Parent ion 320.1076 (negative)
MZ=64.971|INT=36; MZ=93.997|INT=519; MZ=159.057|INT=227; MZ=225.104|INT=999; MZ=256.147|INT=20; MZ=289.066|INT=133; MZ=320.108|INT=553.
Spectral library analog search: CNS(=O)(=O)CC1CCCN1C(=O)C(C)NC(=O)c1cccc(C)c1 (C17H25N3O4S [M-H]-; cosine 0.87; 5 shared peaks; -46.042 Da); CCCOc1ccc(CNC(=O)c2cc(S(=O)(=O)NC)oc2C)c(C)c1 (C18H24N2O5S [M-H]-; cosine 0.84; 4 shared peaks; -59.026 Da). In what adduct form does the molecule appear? [M-H]-. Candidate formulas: C15H19N3O3S (+0.5 ppm), C9H20N7O2PS (+3.7 ppm), C12H17F2N3O5 (+3.9 ppm), C15H19F4NS (-8.0 ppm), C12H21Cl2N5O (+8.0 ppm); 52 CHNOPSFCl formulas within 10 ppm. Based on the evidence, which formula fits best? C15H19N3O3S. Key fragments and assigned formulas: 289.066 C14H13N2O3S-; 225.104 C14H13N2O-; 159.057 C9H7N2O-; 93.997 CH4NO2S-; 64.971 HO2S-. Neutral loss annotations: CH5N (methylamine) to 289.066. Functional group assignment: amide, sulfonamide, benzene ring, indole, pyrrolidine. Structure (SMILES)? CNS(=O)(=O)CC1CCCN1C(=O)c1cc2ccccc2[nH]1. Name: 1-[1-(1H-indole-2-carbonyl)pyrrolidin-2-yl]-N-methylmethanesulfonamide. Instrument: Bruker timsTOF Pro 2. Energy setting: 20 eV. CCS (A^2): 170.0.
